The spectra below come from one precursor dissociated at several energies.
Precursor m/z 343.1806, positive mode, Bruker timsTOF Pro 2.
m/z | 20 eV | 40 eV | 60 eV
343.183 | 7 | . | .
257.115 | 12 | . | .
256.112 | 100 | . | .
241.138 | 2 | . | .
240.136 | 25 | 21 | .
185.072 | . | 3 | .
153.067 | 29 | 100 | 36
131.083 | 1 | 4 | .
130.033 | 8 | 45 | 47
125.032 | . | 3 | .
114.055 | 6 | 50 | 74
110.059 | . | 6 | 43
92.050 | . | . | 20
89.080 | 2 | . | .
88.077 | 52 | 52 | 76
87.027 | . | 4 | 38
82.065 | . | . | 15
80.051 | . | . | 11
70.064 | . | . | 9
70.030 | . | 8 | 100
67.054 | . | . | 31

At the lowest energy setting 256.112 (C11H18N3O2S+) is the base peak; at the highest, 70.030 (C3H4NO+) is.
Question: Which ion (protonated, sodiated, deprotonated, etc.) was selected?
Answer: [M+H]+
Question: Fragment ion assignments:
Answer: 256.112 C11H18N3O2S+, 240.136 C11H18N3O3+, 153.067 C7H9N2O2+, 130.033 C5H8NOS+, 114.055 C5H8NO2+, 110.059 C6H8NO+, 92.050 C6H6N+, 88.077 C4H10NO+
Question: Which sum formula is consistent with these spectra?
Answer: C15H26N4O3S
Question: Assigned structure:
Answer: O1CCN(C(=O)NC2CCN(C(=O)N3CCSCC3)CC2)CC1
